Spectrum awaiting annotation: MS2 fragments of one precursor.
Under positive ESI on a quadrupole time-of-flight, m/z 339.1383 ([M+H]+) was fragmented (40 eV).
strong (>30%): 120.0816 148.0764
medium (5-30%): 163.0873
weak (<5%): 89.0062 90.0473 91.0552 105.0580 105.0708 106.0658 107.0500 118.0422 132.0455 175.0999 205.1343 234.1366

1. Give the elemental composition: C16H22N2O4S
2. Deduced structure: CNC(=O)c1ccc(CNC(=O)C(C)(C)S(=O)(=O)C2CC2)cc1
3. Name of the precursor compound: 4-{[2-(cyclopropanesulfonyl)-2-methylpropanamido]methyl}-N-methylbenzamide
